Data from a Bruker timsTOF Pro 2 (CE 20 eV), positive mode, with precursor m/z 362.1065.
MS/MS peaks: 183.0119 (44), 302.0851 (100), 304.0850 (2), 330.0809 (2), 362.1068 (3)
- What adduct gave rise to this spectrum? [M+H]+
- Deduce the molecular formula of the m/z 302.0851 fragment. C16H16NO3S+
- The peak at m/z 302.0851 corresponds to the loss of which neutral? C2H4O2
- Neutral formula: C18H19NO5S
- Which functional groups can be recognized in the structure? ester; amide; sulfone; methoxy; benzene ring
- Enter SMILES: COC(=O)C(Cc1ccccc1)NC(=O)c1cccc(S(C)(=O)=O)c1
